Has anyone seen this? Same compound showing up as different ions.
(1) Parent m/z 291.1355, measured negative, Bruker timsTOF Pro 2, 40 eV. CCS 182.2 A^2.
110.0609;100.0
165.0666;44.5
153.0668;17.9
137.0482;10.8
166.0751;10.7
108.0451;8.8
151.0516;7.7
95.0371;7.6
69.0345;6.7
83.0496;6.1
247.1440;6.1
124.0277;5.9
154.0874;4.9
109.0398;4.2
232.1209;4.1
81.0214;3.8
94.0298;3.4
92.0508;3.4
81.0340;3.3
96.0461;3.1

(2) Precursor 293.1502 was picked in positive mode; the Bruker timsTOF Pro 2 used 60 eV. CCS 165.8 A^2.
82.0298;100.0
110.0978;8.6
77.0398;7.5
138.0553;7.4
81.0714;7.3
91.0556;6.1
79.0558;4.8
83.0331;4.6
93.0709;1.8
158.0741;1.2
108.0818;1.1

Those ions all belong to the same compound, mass 292.1428 from 291.1355 as [M-H]-; 292.1429 from 293.1502 as [M+H]+.
{"formula": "C15H20N2O4", "fragments": "from the [M+H]+ precursor, 138.0553 C7H8NO2+, 110.0978 C7H12N+, 82.0298 C4H4NO+, 81.0714 C6H9+, 77.0398 C6H5+", "smiles": "CCc1onc(C)c1C(=O)N1CC2CCCC2(C(=O)O)C1"}
